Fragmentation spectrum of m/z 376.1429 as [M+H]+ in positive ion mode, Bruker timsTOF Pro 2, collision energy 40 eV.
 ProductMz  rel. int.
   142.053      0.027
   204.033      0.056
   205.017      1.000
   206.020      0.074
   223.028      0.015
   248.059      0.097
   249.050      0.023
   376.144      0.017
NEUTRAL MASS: 375.1350
FORMULA: C19H22ClN3O3
FRAGMENTS: 248.059 C12H11ClN3O+, 205.017 C10H6ClN2O+, 204.033 C10H7ClN3+
SMILES: O=C(c1ccn(-c2ccccc2Cl)n1)N1CCOCC2(CCOCC2)C1
NAME: 11-[1-(2-chlorophenyl)-1H-pyrazole-3-carbonyl]-3,8-dioxa-11-azaspiro[5.6]dodecane
